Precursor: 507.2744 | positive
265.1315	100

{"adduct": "[2M+Na]+", "formula": "C15H18N2O", "precursor_ion": "C30H36N4NaO2+", "instrument": "Bruker timsTOF Pro 2", "collision_energy": "stepped 20/40/60 eV", "ccs": "234.1"}
